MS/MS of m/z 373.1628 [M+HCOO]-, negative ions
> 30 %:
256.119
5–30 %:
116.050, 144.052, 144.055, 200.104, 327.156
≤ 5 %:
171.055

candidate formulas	C16H20N6O2 (-0.5 ppm), C13H29O7P (-1.5 ppm), C11H23F3N6S (-3.4 ppm), C18H26F2OS (-8.1 ppm); 41 CHNOPSFCl formulas within 10 ppm
formula	C16H20N6O2
fragments	327.156 C16H19N6O2-, 256.119 C13H14N5O-, 144.055 C8H6N3-
smiles	CCNC(=O)N1CCN(C(=O)c2ccc(-n3ccnn3)cc2)CC1
name	N-ethyl-4-[4-(1H-1,2,3-triazol-1-yl)benzoyl]piperazine-1-carboxamide
instrument	Bruker timsTOF Pro 2
collision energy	20/40/60 eV combined
ccs	189.7
